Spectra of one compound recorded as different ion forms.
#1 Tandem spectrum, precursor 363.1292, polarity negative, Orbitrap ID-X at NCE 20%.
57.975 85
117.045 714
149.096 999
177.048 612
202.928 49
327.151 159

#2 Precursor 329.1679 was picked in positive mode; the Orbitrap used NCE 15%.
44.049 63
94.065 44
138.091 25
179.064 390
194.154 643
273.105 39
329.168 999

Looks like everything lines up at 328.1598 from 363.1292 as [M+Cl]-; 328.1606 from 329.1679 as [M+H]+ neutral.
From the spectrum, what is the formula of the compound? C19H24N2OS
Main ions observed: from the [M+H]+ precursor, 273.105 C15H17N2OS+; 194.154 C12H20NO+; 179.064 C9H11N2S+; 94.065 C6H8N+; 44.049 C2H6N+
Proposed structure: CC(C)(C)c1ccc(OCCNC(=S)Nc2ccccc2)cc1
